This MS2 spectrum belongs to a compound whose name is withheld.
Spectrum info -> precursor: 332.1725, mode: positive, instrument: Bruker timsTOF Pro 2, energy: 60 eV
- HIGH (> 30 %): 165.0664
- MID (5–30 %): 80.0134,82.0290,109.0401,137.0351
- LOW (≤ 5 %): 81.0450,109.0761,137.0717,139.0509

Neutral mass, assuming [M+H]+: 332.1725 - 1.0073 = 331.1652 Da.
Within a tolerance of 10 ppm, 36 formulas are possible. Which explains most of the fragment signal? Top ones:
C13H22FN5O4 -1.1 ppm, 100%
C16H21N5O3 +2.4 ppm, 100%
C14H26N3O4P -2.6 ppm, 100%
Candidate C16H21N5O3 preferred (+2.4 ppm, RDBE 9); candidates such as C13H22FN5O4 achieve the same coverage only with more heteroatom kinds.
Reading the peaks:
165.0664 C8H9N2O2+, loss of C8H13N3O
137.0351 C6H5N2O2+, loss of C10H17N3O
109.0401 C5H5N2O+, loss of C11H17N3O2
82.0290 C4H4NO+, loss of C12H18N4O2
80.0134 C4H2NO+, loss of C12H20N4O2
Cleaved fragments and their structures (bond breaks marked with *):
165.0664 *C(=O)c1nn2c(c1C)OCCC2
109.0401 *CC(*)Oc1cn[nH]c1
The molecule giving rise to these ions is Cc1c(C(=O)NC2CCCC2Oc2cn[nH]c2)nn2c1OCCC2 (C16H21N5O3).
